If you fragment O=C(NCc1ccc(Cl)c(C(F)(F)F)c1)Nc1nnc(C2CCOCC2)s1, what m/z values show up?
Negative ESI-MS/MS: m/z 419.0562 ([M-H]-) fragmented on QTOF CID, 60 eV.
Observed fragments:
INTENSE (above 30% of base peak) | 72.986 184.055 [C7H10N3OS-]
MODERATE (5-30%) | 93.046 110.059
FAINT (below 5%) | 144.048 248.078
